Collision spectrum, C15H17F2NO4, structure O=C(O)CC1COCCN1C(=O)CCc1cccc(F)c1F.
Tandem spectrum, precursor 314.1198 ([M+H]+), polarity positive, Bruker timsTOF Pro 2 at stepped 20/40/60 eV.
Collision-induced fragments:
30-100%: 86.0607; 141.0519; 146.0821; 254.0993; 296.1110 | 5-30%: 101.0390; 121.0458; 127.0360; 169.0472; 314.1204 | 0-5%: 91.0552; 115.0363; 128.0712; 139.0363
Ion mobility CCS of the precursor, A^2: 160.3
